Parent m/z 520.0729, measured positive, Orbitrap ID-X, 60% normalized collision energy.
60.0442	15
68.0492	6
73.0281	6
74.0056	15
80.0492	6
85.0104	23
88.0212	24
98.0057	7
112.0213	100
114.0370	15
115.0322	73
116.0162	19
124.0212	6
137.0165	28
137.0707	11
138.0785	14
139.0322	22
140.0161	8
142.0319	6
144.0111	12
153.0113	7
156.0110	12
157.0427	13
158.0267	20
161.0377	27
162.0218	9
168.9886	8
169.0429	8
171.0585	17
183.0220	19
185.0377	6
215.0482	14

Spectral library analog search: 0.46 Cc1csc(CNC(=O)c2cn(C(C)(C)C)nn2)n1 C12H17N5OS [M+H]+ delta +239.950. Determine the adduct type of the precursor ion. [M+H]+. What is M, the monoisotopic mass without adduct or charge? 519.0665. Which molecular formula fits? C16H21N7O7S3. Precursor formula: C16H22N7O7S3+. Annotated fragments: 161.0377 C5H9N2O2S+; 158.0267 C6H8NO2S+; 139.0322 C6H7N2S+; 137.0165 C6H5N2S+; 115.0322 C4H7N2S+; 112.0213 C5H6NS+; 88.0212 C3H6NS+; 85.0104 C4H5S+. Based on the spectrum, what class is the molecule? Organoheterocyclic compounds > Lactams > Beta lactams. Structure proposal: COC1(NC(=O)CSCC(N)C(=O)O)C(=O)N2C(C(=O)O)=C(CSc3nnnn3C)CSC21. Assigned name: Cefminox.
